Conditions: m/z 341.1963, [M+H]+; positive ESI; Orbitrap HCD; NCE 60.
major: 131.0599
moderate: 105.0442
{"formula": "C19H24N4O2", "fragments": "131.0599 C8H7N2+", "groups": "lactam; tertiary amine; pyridine; piperidine; morpholine; pyrrolidine; imidazole", "smiles": "CN1CC2(CC3CCC(C2)N3Cc2cn3ccccc3n2)OCC1=O"}
